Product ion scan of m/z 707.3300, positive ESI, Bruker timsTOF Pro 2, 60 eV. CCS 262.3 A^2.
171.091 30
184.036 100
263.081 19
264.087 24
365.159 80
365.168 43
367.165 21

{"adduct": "[2M+Na]+", "neutral_mass": "342.1692", "formula": "C18H22N4O3", "smiles": "Cn1cc(C2OCCC2CNC(=O)c2ccc(C3CC3)nc2O)cn1"}
